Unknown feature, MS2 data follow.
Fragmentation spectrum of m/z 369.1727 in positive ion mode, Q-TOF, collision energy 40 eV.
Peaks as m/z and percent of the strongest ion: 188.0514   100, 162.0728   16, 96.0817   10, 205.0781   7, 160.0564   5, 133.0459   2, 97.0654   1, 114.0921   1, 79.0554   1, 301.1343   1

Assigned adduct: [M+H]+. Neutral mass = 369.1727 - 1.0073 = 368.1654 Da.
Elemental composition C20H21FN4O2 (+1.5 ppm, RDBE 12), picked from 72 formulas within 10 ppm.
Explaining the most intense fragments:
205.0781 C11H10FN2O+, loss of C9H12N2O
188.0514 C11H7FNO+, loss of C9H15N3O
162.0728 C10H9FN+, loss of C10H13N3O2
160.0564 C10H7FN+, loss of C10H15N3O2
96.0817 C6H10N+, loss of C14H12FN3O2
Fragmentation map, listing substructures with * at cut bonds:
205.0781 *NC(=O)c1c[nH]cc1-c1ccc(F)cc1
188.0514 *C(=O)c1c[nH]cc1-c1ccc(F)cc1
162.0728 *c1c[nH]cc1-c1ccc(F)cc1
160.0564 *c1c[nH]cc1-c1ccc(F)cc1
These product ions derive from C1C(Cn2ccnc2)CC(NC(=O)c2c[nH]cc2-c2ccc(F)cc2)C1O, molecular formula C20H21FN4O2.
